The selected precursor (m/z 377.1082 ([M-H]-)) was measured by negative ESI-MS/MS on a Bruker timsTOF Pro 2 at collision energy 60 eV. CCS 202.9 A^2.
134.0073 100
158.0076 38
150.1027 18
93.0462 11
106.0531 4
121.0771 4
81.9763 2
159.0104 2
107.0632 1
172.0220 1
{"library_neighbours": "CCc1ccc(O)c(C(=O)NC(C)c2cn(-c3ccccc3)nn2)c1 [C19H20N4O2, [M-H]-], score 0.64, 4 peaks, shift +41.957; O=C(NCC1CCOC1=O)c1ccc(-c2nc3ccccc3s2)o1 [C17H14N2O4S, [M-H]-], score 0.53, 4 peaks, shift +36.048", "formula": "C20H18N4O2S", "smiles": "O=C(c1ccc(-c2nc3ccccc3s2)o1)N1CCC(c2c[nH]cn2)CC1"}
